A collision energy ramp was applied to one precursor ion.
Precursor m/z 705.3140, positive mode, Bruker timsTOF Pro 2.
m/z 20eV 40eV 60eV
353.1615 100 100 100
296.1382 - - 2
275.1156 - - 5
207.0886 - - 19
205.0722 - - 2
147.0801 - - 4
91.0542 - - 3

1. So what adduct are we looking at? [2M+H]+
2. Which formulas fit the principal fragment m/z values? 353.1615 C19H21N4O3+; 207.0886 C9H11N4O2+
3. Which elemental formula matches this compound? C19H20N4O3
4. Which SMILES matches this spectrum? Cn1c(=O)c2cc(NC(=O)CCCc3ccccc3)cnc2n(C)c1=O
5. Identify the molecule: N-{1,3-dimethyl-2,4-dioxo-1H,2H,3H,4H-pyrido[2,3-d]pyrimidin-6-yl}-4-phenylbutanamide
